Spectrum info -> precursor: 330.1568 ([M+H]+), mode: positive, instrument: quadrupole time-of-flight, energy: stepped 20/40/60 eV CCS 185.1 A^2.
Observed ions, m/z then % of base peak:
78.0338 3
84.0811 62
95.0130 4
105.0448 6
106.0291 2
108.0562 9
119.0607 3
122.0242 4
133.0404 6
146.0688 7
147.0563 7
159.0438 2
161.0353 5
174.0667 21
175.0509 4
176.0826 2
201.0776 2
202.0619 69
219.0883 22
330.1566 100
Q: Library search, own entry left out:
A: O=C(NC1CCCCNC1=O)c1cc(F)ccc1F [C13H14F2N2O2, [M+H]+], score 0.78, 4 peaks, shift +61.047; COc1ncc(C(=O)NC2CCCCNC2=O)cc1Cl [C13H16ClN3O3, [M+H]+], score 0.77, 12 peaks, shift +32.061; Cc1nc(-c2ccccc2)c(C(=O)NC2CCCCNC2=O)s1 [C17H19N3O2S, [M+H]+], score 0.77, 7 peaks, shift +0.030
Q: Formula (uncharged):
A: C16H19N5O3
Q: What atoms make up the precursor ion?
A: C16H20N5O3+
Q: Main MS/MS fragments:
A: 219.0883 C10H11N4O2+, 202.0619 C10H8N3O2+, 174.0667 C9H8N3O+, 161.0353 C8H5N2O2+, 147.0563 C8H7N2O+, 133.0404 C7H5N2O+, 105.0448 C6H5N2+, 84.0811 C5H10N+
Q: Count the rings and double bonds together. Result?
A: 10
Q: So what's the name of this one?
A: 1-(1-methyl-1H-pyrazol-4-yl)-6-oxo-N-(2-oxoazepan-3-yl)-1,6-dihydropyridine-3-carboxamide
Q: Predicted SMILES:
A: Cn1cc(-n2cc(C(=O)NC3CCCCNC3=O)ccc2=O)cn1
